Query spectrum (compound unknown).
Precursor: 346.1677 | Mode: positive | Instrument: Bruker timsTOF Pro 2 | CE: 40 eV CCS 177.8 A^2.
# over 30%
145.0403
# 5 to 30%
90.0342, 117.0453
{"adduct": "[M+H]+", "formula": "C20H19N5O", "groups": "amide; aniline nitrogen; nitrile; benzene ring; pyrazole", "smiles": "N#Cc1ccccc1N1CCCN(C(=O)c2cccc3cn[nH]c23)CC1", "name": "2-[4-(1H-indazole-7-carbonyl)-1,4-diazepan-1-yl]benzonitrile"}
